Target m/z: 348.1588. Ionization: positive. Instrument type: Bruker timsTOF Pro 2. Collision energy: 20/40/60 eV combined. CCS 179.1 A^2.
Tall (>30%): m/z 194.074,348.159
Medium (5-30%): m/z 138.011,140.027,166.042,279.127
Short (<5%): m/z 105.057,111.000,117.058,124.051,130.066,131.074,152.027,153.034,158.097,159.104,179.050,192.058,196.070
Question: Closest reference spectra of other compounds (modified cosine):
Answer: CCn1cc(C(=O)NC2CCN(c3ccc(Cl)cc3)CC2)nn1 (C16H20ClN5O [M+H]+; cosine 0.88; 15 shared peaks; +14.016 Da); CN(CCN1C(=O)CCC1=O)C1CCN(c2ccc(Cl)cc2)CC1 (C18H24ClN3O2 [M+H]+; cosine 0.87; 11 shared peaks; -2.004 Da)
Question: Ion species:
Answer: [M+H]+
Question: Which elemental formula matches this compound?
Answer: C17H22ClN5O
Question: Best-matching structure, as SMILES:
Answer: n1cncn1CCC(=O)N(C)C1CCN(c2ccc(Cl)cc2)CC1
